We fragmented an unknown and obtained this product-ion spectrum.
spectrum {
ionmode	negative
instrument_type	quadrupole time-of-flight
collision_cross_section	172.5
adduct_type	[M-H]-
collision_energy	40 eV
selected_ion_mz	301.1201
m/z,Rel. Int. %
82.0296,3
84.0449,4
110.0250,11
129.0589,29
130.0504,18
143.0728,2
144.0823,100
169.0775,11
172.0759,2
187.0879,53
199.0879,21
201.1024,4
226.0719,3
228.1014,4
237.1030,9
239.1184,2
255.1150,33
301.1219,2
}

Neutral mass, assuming [M-H]-: 301.1201 + 1.0073 = 302.1274 Da.
10 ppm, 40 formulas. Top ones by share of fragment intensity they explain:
C16H18N2O4 +2.4 ppm, 99%
C10H19N6O3P +5.8 ppm, 99%
C9H15FN8O3 +7.5 ppm, 99%
Equal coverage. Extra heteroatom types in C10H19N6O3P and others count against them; C16H18N2O4 stands (+2.4 ppm, RDBE 9).
Candidate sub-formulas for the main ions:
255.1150 C15H15N2O2-, loss of formic acid (or H2O + CO) (CH2O2)
199.0879 C12H11N2O-, loss of C4H6O3
187.0879 C11H11N2O-, loss of C5H6O3
144.0823 C10H10N-, loss of C6H7NO4
129.0589 C9H7N-, loss of C7H10NO4
Best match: C(=O)(c1cc2c(CC)cccc2[nH]1)N1CCC(O)(C(=O)O)C1 [C16H18N2O4]
